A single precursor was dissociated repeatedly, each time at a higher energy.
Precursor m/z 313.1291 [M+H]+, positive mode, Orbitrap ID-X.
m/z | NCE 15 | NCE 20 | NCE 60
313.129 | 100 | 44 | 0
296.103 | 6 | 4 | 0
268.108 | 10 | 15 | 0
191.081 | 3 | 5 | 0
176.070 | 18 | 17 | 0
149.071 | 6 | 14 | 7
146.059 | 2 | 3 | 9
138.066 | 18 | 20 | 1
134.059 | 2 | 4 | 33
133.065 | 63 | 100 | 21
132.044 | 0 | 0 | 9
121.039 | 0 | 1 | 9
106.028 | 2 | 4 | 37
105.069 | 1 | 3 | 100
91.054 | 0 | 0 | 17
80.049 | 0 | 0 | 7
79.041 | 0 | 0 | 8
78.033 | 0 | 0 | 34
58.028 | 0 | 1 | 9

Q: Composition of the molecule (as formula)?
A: C16H16N4O3
Q: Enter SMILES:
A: CC(=NNC(=O)c1cccnc1)c1ccccc1OCC(N)=O
